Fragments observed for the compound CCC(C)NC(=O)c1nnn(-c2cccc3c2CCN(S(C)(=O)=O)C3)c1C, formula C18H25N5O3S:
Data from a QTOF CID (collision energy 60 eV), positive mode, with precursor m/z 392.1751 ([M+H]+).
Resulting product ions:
143.0736:401 144.0812:999 156.0812:467 157.0866:330 158.0970:319 184.0811:716 185.1080:326
CCS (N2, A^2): 195.3
